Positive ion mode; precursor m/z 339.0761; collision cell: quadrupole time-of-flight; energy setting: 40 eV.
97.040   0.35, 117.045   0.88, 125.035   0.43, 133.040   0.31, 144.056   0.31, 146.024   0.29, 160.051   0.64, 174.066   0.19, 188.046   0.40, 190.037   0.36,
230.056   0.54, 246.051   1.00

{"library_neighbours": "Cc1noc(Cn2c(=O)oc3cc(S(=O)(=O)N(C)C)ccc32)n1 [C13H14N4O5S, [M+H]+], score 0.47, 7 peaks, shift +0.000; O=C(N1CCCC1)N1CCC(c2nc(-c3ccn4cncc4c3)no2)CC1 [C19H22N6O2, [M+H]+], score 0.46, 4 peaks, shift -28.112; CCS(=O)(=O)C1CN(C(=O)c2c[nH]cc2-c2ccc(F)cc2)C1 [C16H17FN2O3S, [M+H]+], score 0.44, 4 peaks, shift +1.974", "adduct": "[M+H]+", "candidate_formulas": "C13H14N4O5S (+1.0 ppm), C8H21Cl2N4O4P (+3.2 ppm), C18H11FN2O4 (-4.3 ppm), C8H15ClF4N6S (-4.5 ppm), C11H13F3N4O3S (+8.2 ppm); 111 CHNOPSFCl formulas within 10 ppm", "formula": "C13H14N4O5S", "name": "N,N-dimethyl-3-[(5-methyl-1,2,4-oxadiazol-3-yl)methyl]-2-oxo-2,3-dihydro-1,3-benzoxazole-6-sulfonamide", "smiles": "Cc1nc(Cn2c(=O)oc3cc(S(=O)(=O)N(C)C)ccc32)no1"}
